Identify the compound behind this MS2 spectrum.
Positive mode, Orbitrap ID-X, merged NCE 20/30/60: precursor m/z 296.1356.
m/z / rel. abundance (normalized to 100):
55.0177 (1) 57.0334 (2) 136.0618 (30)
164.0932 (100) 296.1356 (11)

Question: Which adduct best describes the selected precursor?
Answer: [M+H]+
Question: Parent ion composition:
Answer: C12H18N5O4+
Question: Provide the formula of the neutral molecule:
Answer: C12H17N5O4
Question: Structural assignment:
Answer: n1cnc(NCC)c2ncn(C3OC(CO)C(O)C3O)c12
Question: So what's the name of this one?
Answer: n6-ethyladenosine
